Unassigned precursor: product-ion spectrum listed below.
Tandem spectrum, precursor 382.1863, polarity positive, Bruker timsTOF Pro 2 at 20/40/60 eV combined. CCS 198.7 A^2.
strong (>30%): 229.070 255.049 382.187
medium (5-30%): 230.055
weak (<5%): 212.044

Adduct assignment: [M+Na]+. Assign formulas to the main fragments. 255.049 C10H8N4NaO3+, 230.055 C11H8N3O3+, 229.070 C9H10N4NaO2+. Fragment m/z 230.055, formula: C11H8N3O3+. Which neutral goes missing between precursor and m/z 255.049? C8H17N. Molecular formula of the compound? C18H25N5O3. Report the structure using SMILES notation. C(C(=O)NC(=O)NC1CCCC(C)C1C)n1nc(C)c(C)c(C#N)c1=O.
